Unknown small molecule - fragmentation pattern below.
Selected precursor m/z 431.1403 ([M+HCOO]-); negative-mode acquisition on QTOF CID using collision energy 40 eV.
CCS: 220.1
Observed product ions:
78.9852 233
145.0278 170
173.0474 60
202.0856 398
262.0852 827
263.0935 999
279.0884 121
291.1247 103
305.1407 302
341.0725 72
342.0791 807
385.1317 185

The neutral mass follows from [M+HCOO]- as 431.1403 - 44.9982 = 386.1421 Da.
121 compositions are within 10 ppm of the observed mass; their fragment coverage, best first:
C17H16F2N8O +1.5 ppm, 100%
C19H22N4O3S +2.2 ppm, 100%
C13H21F3N4O6 +2.0 ppm, 99%
C24H19FN2O2 -2.5 ppm, 98%
Same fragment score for C19H22N4O3S and C17H16F2N8O; reported formula C19H22N4O3S (error +2.2 ppm, RDBE 11).
So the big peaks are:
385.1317 C19H21N4O3S-, loss of formic acid from the adduct (CH2O2)
305.1407 C18H17N4O-, loss of C2H6O4S
291.1247 C17H15N4O-, loss of C3H8O4S
263.0935 C15H11N4O-, loss of C5H12O4S
78.9852 CH3O2S-, loss of C19H20N4O3
Which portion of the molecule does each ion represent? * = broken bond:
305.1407 *Cc1cccc(CNc2cc(-c3nc(C(C)C)no3)ccn2)c1
291.1247 *c1cccc(CNc2cc(-c3nc(C(C)C)no3)ccn2)c1
263.0935 *Cc1cccc(CNc2cc(-c3nc(*)no3)ccn2)c1
78.9852 *S(C)(=O)=O
The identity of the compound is C(c1cccc(CNc2cc(-c3nc(C(C)C)no3)ccn2)c1)S(C)(=O)=O, formula C19H22N4O3S.
